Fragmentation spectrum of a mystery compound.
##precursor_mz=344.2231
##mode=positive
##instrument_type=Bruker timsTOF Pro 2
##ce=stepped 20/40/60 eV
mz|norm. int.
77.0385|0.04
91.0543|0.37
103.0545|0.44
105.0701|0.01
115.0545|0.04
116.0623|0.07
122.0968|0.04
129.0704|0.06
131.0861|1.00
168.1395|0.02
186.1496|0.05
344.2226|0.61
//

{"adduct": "[M+H]+", "neutral_mass": "343.2147", "precursor_ion": "C21H30NO3+", "fragments": "131.0861 C10H11+; 129.0704 C10H9+; 116.0623 C9H8+; 103.0545 C8H7+; 91.0543 C7H7+", "diagnostic_ions": "77.0385 = phenyl", "formula": "C21H29NO3", "rdbe": "8", "groups": "amide; alcohol; benzene ring; piperidine", "smiles": "CCOC1CC(O)C12CCN(C(=O)C1(c3ccccc3)CCC1)CC2"}
